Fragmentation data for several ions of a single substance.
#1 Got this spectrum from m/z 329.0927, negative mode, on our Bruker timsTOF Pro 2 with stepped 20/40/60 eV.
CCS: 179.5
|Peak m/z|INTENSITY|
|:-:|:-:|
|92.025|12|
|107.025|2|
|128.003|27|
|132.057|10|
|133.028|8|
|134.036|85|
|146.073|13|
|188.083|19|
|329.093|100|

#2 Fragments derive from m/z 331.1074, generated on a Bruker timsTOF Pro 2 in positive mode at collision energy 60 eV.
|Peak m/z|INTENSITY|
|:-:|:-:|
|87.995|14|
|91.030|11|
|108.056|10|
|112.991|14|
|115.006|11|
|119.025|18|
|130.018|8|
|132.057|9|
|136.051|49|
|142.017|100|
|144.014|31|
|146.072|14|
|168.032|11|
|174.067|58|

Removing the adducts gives 330.1000 from 329.0927 as [M-H]-, 330.1001 from 331.1074 as [M+H]+.
formula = C15H15ClN6O
fragments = from the [M+H]+ precursor, 174.067 C9H8N3O+, 146.072 C8H8N3+, 142.017 C5H5ClN3+, 136.051 C6H6N3O+, 112.991 C4H2ClN2+
smiles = c1(=O)[nH]c2cccnc2n1C1CCN(c2ncncc2Cl)CC1
name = 3-[1-(5-chloropyrimidin-4-yl)piperidin-4-yl]-1H,2H,3H-imidazo[4,5-b]pyridin-2-one
